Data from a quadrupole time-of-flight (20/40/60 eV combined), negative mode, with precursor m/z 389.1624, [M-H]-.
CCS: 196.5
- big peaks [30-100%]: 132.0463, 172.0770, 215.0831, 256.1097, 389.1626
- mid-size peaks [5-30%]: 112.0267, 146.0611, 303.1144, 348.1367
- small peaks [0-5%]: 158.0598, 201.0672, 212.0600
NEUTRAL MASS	390.1692
PRECURSOR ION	C22H21N4O3-
FRAGMENTS	256.1097 C14H14N3O2-, 215.0831 C12H11N2O2-, 201.0672 C11H9N2O2-, 172.0770 C11H10NO-, 158.0598 C10H8NO-, 146.0611 C9H8NO-, 132.0463 C8H6NO-
FORMULA	C22H22N4O3
RDBE	14
GROUPS	amide; lactam; benzene ring
SMILES	Cc1noc(C(C)NC(=O)C(Cc2ccccc2)N2Cc3ccccc3C2=O)n1
